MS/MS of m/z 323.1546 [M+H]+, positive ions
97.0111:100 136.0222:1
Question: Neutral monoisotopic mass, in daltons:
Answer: 322.1463
Question: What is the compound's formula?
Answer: C15H22N4O2S
Question: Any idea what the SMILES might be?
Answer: CC(C)(C)CC(O)CNC(=O)c1cn(Cc2cccs2)nn1
Question: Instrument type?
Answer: Bruker timsTOF Pro 2
Question: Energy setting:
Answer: 40 eV
Question: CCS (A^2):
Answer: 182.8
